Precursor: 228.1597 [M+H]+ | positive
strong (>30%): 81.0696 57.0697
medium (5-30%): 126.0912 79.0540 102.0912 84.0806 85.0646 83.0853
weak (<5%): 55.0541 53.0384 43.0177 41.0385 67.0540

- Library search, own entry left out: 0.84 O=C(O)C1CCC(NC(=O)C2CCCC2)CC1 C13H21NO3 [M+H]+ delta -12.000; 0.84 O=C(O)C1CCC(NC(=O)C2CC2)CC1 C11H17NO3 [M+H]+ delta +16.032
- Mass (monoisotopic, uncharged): 227.1521
- Identify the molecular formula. C12H21NO3
- Assigned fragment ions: 126.0912 C7H12NO+, 102.0912 C5H12NO+, 85.0646 C5H9O+, 84.0806 C5H10N+, 83.0853 C6H11+, 81.0696 C6H9+, 79.0540 C6H7+, 57.0697 C4H9+
- List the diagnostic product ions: 57.0697 = butyl cation
- Compound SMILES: CC(C)(C)C(=O)NC1CCC(C(=O)O)CC1
- Instrument: Orbitrap ID-X
- CE: 60% (normalized)
